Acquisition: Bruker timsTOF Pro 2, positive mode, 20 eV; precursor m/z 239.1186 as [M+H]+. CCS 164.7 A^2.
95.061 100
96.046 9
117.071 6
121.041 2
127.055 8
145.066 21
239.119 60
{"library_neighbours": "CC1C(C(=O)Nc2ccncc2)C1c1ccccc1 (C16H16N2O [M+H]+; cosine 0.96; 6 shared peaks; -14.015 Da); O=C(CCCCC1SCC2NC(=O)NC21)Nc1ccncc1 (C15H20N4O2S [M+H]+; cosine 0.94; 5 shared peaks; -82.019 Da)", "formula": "C15H14N2O", "fragments": "145.066 C10H9O+, 127.055 C10H7+, 117.071 C9H9+, 95.061 C5H7N2+", "smiles": "O=C(Nc1ccncc1)C1CC1c1ccccc1"}
